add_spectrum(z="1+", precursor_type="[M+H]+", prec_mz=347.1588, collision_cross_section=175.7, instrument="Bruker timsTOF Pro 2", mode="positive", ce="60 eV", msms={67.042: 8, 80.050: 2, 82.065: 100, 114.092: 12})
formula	C16H21F3N2O3
smiles	COC1CC(C(=O)NCCOc2ccccc2C(F)(F)F)N(C)C1
